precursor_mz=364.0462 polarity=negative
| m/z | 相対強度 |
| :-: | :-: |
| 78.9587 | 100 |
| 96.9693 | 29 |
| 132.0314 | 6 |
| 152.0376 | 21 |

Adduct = [M-H]-
Candidate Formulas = C8H15F3N5O4PS (+0.1 ppm), C10H13FN5O7P (-0.5 ppm), C17H17Cl2N3S (+4.0 ppm); 65 CHNOPSFCl formulas within 5 ppm
Formula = C10H13FN5O7P
Fragments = 152.0376 C5H3FN5-, 132.0314 C5H2N5-, 96.9693 H2O4P-, 78.9587 O3P-
Diagnostic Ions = 96.9693 = dihydrogen phosphate, 78.9587 = metaphosphate
Smiles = Nc1nc(F)nc2c1ncn2C1OC(COP(=O)(O)O)C(O)C1O
Name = fludarabine phosphate
Instrument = Orbitrap ID-X
Collision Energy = 60% (normalized)
